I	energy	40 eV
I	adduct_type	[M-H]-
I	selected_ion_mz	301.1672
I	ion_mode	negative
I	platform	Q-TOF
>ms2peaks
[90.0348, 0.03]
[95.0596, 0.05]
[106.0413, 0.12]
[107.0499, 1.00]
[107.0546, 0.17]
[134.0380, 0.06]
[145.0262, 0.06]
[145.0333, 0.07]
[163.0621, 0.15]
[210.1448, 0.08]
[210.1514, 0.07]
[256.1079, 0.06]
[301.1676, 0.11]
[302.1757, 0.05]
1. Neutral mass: 302.1743
2. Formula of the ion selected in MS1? C16H21N4O2-
3. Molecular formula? C16H22N4O2
4. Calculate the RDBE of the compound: 8
5. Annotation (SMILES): Cc1ccc(C(=O)NCC(c2cnn(C)c2)N(C)C)c(O)c1
6. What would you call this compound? N-[2-(dimethylamino)-2-(1-methyl-1H-pyrazol-4-yl)ethyl]-2-hydroxy-4-methylbenzamide
